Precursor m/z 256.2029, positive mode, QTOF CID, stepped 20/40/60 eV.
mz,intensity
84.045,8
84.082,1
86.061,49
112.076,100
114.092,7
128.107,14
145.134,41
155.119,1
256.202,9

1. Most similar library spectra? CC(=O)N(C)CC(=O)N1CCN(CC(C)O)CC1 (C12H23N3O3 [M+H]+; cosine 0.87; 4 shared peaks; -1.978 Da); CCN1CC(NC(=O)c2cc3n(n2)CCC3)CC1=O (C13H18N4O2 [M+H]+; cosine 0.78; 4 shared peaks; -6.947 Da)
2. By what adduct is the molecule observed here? [M+H]+
3. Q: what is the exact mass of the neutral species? 255.1947
4. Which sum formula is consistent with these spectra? C13H25N3O2
5. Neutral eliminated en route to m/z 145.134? C6H9NO
6. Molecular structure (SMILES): CCN1CC(NC(C)CC2COCCN2)CC1=O
